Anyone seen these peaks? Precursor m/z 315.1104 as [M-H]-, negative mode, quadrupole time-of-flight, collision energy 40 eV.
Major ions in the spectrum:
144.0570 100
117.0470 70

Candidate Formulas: C8H22ClN6O3P (-0.9 ppm), C15H16N4O4 (+1.6 ppm), C17H23Cl2F (+5.0 ppm), C16H17FN4S (+5.9 ppm), C13H15F3N4O2 (+9.4 ppm); 50 CHNOPSFCl formulas within 10 ppm
Formula: C15H16N4O4
Fragments: 144.0570 C8H6N3-
Smiles: O=C(O)CC1COCCN1C(=O)c1ncn(-c2ccccc2)n1
